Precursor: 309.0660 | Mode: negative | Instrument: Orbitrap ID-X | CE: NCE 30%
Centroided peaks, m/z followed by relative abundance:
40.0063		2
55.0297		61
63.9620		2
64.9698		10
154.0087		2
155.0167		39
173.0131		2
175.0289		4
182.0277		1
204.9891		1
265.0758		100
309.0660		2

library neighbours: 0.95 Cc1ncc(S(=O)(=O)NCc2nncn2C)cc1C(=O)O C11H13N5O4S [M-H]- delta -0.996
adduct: [M-H]-
candidate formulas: C12H14N4O4S (-1.0 ppm), C9H18ClF3N2O2S (+1.0 ppm), C12H11F5N2O2 (-2.6 ppm), C7H14F4N4O3S (+3.2 ppm), C9H15FN4O5S (-4.7 ppm); 34 CHNOPSFCl formulas within 5 ppm
formula: C12H14N4O4S
neutral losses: CO2 (carbon dioxide) to 265.0758
smiles: Cc1cc(S(=O)(=O)NCc2nncn2C)ccc1C(=O)O
